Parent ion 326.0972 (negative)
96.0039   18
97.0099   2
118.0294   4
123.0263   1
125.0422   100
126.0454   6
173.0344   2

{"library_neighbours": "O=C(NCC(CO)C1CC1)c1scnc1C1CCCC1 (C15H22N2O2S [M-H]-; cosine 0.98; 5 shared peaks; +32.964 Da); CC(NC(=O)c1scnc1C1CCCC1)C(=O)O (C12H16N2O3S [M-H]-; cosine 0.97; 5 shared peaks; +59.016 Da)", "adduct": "[M-H]-", "neutral_mass": "327.1041", "candidate_formulas": "C17H17N3O2S (+1.0 ppm), C14H16ClF2N5 (-5.4 ppm), C10H14FN9OS (+5.7 ppm), C10H22N3O5PS (+8.2 ppm), C15H16F3N3S (+8.5 ppm); 56 CHNOPSFCl formulas within 10 ppm", "formula": "C17H17N3O2S", "smiles": "O=C1NCc2ccc(NC(=O)c3scnc3C3CCCC3)cc21", "instrument": "Bruker timsTOF Pro 2", "collision_energy": "60 eV", "ccs": "183.9"}
